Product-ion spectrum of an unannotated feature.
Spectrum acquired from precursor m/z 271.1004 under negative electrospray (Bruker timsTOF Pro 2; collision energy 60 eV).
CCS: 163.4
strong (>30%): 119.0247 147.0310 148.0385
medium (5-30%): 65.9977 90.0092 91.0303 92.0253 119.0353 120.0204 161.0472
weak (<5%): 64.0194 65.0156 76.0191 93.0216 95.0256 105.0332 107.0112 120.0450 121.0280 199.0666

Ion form [M-H]-; neutral M computed as 271.1004 + 1.0073 = 272.1077.
formula_candidates=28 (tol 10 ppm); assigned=C14H13FN4O; error=+1.2 ppm; rdbe=10
Proposed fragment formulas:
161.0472 C7H5N4O-, loss of C7H7F
148.0385 C6H4N4O-, loss of C8H8F
147.0310 C6H3N4O-, loss of C8H9F
121.0280 C5H3N3O-, loss of C9H9FN
120.0204 C5H2N3O-, loss of C9H10FN
119.0353 C5H3N4-, loss of C9H9FO
119.0247 C6H3N2O-, loss of C8H9FN2
92.0253 C4H2N3-, loss of C10H10FNO
90.0092 C4N3-, loss of C10H12FNO
Matched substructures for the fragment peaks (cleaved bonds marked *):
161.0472 *CNc1ncnc2onc(C)c12
148.0385 *Nc1ncnc2onc(C)c12
147.0310 *Nc1ncnc2onc(C)c12
121.0280 *c1ncnc2onc(*)c12
Formula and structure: C14H13FN4O; Cc1cc(CNc2ncnc3onc(C)c23)ccc1F
